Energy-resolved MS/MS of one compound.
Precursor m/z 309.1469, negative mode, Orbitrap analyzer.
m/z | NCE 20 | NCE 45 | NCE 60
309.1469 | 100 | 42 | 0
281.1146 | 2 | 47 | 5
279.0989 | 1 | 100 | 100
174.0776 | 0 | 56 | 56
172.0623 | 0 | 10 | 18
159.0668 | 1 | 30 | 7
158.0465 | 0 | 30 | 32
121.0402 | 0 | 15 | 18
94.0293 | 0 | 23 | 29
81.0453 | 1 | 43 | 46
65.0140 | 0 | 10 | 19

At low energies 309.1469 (C16H17N6O-) dominates the spectrum; 279.0989 (C14H11N6O-) does so at high energies.
Ion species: [M-H]-. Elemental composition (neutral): C16H18N6O. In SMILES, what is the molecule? CCOc1ccc(CNc2cc(-n3ccnc3C)ncn2)cn1.
